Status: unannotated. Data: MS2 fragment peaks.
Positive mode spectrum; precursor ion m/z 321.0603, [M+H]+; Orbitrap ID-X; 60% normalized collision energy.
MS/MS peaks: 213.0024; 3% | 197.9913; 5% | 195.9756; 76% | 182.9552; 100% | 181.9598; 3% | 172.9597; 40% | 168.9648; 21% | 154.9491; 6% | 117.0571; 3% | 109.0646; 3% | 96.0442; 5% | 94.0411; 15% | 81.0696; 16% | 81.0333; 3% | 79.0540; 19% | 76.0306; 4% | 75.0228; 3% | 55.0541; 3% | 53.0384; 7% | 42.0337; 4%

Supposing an [M+H]+ ion, M works out to 321.0603 - 1.0073 = 320.0530 Da.
The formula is C15H17BrN2O (+1.9 ppm, RDBE 8).
Fragment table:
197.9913 C8H9BrN+, loss of C7H9NO
195.9756 C8H7BrN+, loss of C7H11NO
154.9491 C6H4Br+, loss of C9H14N2O
94.0411 C6H6O+, loss of C9H12BrN2
81.0696 C6H9+, loss of C9H9BrN2O
79.0540 C6H7+, loss of C9H11BrN2O
53.0384 C4H5+, loss of C11H13BrN2O
Which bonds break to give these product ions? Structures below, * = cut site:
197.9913 *N=C(C)c1ccc(Br)cc1
195.9756 *N=C(C)c1ccc(Br)cc1
154.9491 *c1ccc(Br)cc1
81.0696 *C1CC12CCC2
So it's N(N=C(C)c1ccc(Br)cc1)C(=O)C1CC12CCC2, which fits C15H17BrN2O.
Stereoisomers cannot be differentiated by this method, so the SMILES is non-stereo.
